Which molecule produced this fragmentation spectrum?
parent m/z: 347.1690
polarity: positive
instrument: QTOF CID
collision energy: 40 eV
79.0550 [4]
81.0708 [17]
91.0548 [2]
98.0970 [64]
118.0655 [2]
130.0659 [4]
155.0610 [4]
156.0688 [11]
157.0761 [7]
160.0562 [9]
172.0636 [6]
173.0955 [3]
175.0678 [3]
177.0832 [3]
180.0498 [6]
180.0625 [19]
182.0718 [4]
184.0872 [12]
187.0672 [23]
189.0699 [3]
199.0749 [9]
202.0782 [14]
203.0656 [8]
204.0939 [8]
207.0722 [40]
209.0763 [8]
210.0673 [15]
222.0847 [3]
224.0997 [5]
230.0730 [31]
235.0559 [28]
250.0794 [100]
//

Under [M+H]+, neutral M equals 347.1690 - 1.0073 = 346.1617 Da.
Candidate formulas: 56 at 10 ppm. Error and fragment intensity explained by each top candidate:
C13H18N10O2 +0.9 ppm, 74%
C18H20F2N4O +3.5 ppm, 92%
C8H18F4N10O +4.6 ppm, 88%
C15H27ClN4OS +6.7 ppm, 76%
Formula C18H20F2N4O matches the most product ion signal (+3.5 ppm, 10 rings plus double bonds).
Assign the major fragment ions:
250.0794 C12H10F2N3O+, loss of C6H11N
230.0730 C12H9FN3O+, loss of C6H12FN
210.0673 C12H8N3O+, loss of C6H13F2N
207.0722 C11H9F2N2+, loss of C7H12N2O
199.0749 C11H9N3O+, loss of C7H12F2N
187.0672 C11H8FN2+, loss of C7H13FN2O
184.0872 C11H10N3+, loss of C7H11F2NO
98.0970 C6H12N+, loss of C12H9F2N3O
81.0708 C6H9+, loss of C12H12F2N4O
Hence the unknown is Cc1ccccc1-n1ncc(NC(=O)NC23CCCC2C3)c1C(F)F, corresponding to C18H20F2N4O.
